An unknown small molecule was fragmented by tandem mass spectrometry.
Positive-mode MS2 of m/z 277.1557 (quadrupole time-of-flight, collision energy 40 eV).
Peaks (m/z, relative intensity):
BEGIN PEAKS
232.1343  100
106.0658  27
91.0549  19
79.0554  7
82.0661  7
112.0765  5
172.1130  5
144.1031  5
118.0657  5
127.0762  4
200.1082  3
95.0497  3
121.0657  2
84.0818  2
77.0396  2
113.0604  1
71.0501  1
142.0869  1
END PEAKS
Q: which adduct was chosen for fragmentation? [M+H]+
Formula: C15H20N2O3
Proposed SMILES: COC(=O)C1CCN(C(=O)C(N)c2ccccc2)CC1
